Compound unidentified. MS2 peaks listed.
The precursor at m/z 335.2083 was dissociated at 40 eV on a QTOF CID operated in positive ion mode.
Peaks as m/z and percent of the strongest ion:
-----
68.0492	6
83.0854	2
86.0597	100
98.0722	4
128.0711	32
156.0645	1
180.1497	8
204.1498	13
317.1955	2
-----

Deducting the [M+H]+ adduct from the precursor gives 335.2083 - 1.0073 = 334.2010 Da.
Even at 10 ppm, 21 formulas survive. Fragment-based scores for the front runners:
C17H26N4O3 +1.6 ppm, 100%
C15H31N2O4P -3.4 ppm, 100%
C13H22N10O +9.6 ppm, 100%
Peak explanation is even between C17H26N4O3 and C13H22N10O. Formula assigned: C17H26N4O3 (+1.6 ppm, RDBE 7).
Subformula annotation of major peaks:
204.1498 C12H18N3+, loss of C5H9NO3
180.1497 C10H18N3+, loss of C7H9NO3
128.0711 C6H10NO2+, loss of C11H17N3O
98.0722 C4H8N3+, loss of C13H19NO3
86.0597 C4H8NO+, loss of C13H19N3O2
68.0492 C4H6N+, loss of C13H21N3O3
Fragment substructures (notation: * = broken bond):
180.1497 *Nc1cc(C)n(C2CCCCC2)n1
128.0711 *C1CC(O)CN1C(C)=O
98.0722 *Nc1cc(C)n(*)n1
86.0597 *C1CC(O)CN1*
Spectrum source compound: C1CCCC(n2nc(NC(=O)C3CC(O)CN3C(C)=O)cc2C)C1, C17H26N4O3.
